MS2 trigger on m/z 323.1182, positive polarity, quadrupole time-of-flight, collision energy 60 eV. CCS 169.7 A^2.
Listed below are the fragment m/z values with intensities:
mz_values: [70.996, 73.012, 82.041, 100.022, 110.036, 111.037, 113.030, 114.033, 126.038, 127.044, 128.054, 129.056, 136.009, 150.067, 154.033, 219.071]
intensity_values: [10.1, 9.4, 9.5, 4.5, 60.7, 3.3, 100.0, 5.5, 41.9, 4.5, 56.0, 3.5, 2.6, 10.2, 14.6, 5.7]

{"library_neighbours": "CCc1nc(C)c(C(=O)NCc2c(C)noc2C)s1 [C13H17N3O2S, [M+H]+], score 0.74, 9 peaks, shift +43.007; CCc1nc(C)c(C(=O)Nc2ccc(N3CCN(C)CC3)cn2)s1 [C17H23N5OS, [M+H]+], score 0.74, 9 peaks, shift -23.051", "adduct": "[M+H]+", "candidate_formulas": "C15H24Cl2O3 (+2.1 ppm), C13H23ClN2O3S (-2.7 ppm), C14H18N4O3S (+3.0 ppm), C14H21ClF2N2S (+8.4 ppm), C13H23Cl2F3O (+9.7 ppm); 60 CHNOPSFCl formulas within 10 ppm", "formula": "C14H18N4O3S", "fragments": "128.054 C6H10NS+, 113.030 C5H7NS+, 110.036 C4H4N3O+", "rdbe": "8", "groups": "carboxylic acid, amide, pyrazole, thiazole", "smiles": "n1c(CC)sc(C(=O)Nc2ccn(C(C)(C)C(=O)O)n2)c1C"}
